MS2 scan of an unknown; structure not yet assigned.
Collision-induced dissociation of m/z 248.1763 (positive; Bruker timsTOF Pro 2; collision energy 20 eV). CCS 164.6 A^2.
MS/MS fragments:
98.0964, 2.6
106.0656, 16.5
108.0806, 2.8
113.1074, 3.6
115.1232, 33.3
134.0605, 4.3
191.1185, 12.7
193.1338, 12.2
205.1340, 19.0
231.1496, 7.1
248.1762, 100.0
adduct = [M+H]+
precursor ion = C14H22N3O+
formula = C14H21N3O
rdbe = 6
groups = amide, secondary amine, pyridine, piperazine
smiles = CC1CN(C(=O)C(C)c2cccnc2)CC(C)N1
